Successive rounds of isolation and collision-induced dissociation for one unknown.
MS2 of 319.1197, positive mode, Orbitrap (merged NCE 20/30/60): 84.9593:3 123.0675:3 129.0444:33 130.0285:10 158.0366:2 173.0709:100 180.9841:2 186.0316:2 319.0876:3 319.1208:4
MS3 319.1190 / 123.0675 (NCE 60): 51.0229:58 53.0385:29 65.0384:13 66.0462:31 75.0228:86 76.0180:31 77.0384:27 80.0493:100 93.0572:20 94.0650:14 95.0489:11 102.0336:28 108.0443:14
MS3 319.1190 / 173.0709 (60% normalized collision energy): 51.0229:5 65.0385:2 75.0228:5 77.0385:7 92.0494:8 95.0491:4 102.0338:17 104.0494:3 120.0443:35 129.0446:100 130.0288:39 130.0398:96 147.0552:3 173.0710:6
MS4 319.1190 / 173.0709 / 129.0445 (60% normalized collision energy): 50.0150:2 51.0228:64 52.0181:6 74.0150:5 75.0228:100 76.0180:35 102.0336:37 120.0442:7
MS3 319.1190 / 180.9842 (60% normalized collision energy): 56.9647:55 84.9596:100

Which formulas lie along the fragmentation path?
C18H15N4O2+, minus C8H6N2O gives C10H9N2O+, minus C2H4O gives C8H5N2+
Adduct	[M+H]+
Formula	C18H14N4O2
Name	3-[2-(4-oxo-3(4H)-quinazolinyl)ethyl]-4(3H)-quinazolinone
Smiles	O=c1c2ccccc2ncn1CCn1cnc2ccccc2c1=O
